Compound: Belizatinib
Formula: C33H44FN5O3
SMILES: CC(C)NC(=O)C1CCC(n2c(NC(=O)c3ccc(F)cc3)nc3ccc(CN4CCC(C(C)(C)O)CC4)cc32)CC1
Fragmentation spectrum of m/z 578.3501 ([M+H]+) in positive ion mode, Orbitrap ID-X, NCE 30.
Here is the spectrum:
123.0239=2 "C7H4FO+"
136.0755=2
168.1385=3 "C10H18NO+"
170.1540=2 "C10H20NO+"
268.0881=10 "C15H11FN3O+"
270.1039=3 "C15H13FN3O+"
295.1921=20 "C18H23N4+"
378.1613=3 "C22H21FN3O2+"
435.2190=100 "C25H28FN4O2+"
